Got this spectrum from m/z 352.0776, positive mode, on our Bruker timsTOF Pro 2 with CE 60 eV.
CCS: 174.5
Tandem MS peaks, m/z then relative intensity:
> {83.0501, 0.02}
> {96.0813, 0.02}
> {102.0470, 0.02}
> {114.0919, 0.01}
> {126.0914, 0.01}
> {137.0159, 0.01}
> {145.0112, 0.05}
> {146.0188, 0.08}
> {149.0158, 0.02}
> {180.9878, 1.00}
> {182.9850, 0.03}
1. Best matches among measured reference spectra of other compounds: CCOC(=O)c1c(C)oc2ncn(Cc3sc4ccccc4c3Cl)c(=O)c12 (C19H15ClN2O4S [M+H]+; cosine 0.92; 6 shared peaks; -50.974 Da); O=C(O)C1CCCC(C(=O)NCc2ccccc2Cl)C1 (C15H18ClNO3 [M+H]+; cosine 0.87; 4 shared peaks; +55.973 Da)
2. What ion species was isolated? [M+H]+
3. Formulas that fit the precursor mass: C16H10FN7S (+0.2 ppm), C9H20Cl2FN5O2S (+1.3 ppm), C17H18ClNO3S (+2.1 ppm), C9H16F3N3O6S (-2.5 ppm), C9H14ClF4N5O3 (-5.1 ppm); 108 CHNOPSFCl formulas within 10 ppm
4. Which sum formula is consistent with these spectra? C17H18ClNO3S
5. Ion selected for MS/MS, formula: C17H19ClNO3S+
6. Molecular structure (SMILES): O=C(Cc1csc2ccc(Cl)cc12)N1CCOCC12CCOC2
7. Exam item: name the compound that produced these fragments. 2-(5-chloro-1-benzothiophen-3-yl)-1-{2,9-dioxa-6-azaspiro[4.5]decan-6-yl}ethan-1-one
